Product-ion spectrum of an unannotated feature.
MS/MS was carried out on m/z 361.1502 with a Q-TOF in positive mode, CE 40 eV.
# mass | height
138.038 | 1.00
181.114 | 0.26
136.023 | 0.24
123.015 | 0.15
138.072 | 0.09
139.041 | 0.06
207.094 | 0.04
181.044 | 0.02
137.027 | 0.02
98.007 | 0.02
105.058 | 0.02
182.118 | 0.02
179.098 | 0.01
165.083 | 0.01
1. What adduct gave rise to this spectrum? [M+H]+
2. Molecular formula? C18H21FN4OS
3. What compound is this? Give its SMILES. O=C(NC(c1nccs1)C1CC1)N1CCN(c2ccccc2F)CC1
